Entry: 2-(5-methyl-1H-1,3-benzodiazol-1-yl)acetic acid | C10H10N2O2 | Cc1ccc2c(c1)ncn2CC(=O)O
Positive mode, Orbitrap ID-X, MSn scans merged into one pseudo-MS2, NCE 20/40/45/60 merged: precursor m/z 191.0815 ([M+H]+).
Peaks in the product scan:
# INTENSE (30-100%)
65.039; 91.054; 104.049; 118.065; 131.060 [C8H7N2+]; 145.076 [C9H9N2+]
# MODERATE (5-30%)
51.023; 132.068 [C8H8N2+]
